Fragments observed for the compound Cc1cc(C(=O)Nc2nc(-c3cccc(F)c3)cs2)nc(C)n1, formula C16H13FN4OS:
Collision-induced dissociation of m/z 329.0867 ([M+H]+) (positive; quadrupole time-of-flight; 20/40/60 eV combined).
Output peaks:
80.0503 2
107.0608 7
108.0686 16
109.0452 6
109.0764 30
134.0406 3
149.0827 3
151.0017 2
152.0092 2
153.0171 3
178.0129 4
219.0392 8
221.0185 8
243.0392 4
260.0655 2
274.0815 3
286.0817 2
301.0924 26
329.0875 100
Ion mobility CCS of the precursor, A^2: 184.2
